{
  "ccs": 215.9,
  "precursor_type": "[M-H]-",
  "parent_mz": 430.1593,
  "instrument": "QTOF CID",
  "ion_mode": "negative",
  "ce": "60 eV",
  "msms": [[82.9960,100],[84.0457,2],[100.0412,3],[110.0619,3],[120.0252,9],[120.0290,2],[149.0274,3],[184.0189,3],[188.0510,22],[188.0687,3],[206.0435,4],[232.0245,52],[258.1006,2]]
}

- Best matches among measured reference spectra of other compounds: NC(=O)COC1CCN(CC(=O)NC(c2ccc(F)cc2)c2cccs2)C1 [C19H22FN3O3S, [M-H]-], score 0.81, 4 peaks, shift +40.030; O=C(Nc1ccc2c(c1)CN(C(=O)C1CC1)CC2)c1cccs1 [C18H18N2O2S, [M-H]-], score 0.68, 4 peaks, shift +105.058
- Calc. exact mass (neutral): 431.1679
- Which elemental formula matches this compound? C22H26FN3O3S
- What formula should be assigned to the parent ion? C22H25FN3O3S-
- Major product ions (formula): 232.0245 C12H7FNOS-; 206.0435 C11H9FNS-; 120.0252 C7H3FN-; 100.0412 C4H6NO2-; 82.9960 C4H3S-
- Assigned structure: O=C(CN1CCN(C(=O)C2CCCO2)CC1)NC(c1ccc(F)cc1)c1cccs1
